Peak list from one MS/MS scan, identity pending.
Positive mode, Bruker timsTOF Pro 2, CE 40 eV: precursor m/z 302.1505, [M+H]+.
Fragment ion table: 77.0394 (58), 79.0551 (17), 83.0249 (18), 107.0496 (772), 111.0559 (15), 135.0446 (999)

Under [M+H]+, neutral M equals 302.1505 - 1.0073 = 301.1432 Da.
Of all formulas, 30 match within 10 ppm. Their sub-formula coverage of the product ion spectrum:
C9H19N9OS -0.3 ppm, 100%
C13H20FN3O4 -1.9 ppm, 100%
C16H19N3O3 +1.9 ppm, 100%
C14H24NO4P -3.6 ppm, 100%
C11H20ClN7O +4.8 ppm, 100%
Rather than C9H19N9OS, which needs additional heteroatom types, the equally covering C16H19N3O3 is selected (+1.9 ppm, RDBE 9).
Sub-formulas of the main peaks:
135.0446 C8H7O2+, loss of C8H13N3O
107.0496 C7H7O+, loss of C9H13N3O2
77.0394 C6H5+, loss of C10H15N3O3; phenyl
Which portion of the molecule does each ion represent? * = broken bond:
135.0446 *Cc1ccc(C(=O)O)cc1
107.0496 *C(=O)c1ccc(*)cc1
77.0394 *c1ccc(*)cc1
Structure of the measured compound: 4-{[3-(3-methyl-1,2,4-oxadiazol-5-yl)piperidin-1-yl]methyl}benzoic acid, C16H19N3O3, Cc1noc(C2CCCN(Cc3ccc(C(=O)O)cc3)C2)n1.
